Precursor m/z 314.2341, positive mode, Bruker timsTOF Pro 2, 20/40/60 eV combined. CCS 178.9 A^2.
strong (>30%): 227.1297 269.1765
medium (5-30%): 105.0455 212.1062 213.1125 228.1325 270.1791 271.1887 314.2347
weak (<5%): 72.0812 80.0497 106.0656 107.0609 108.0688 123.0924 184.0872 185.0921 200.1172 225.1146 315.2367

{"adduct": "[M+H]+", "fragments": "269.1765 C16H21N4+, 227.1297 C13H15N4+, 212.1062 C12H12N4+", "neutral_losses": "C2H7N (dimethylamine or ethylamine) to 269.1765", "formula": "C18H27N5", "groups": "tertiary amine, aniline nitrogen, pyridine, pyrimidine", "smiles": "CCc1cc(N(CCN(C)C)C(C)C)nc(-c2ccncc2)n1"}
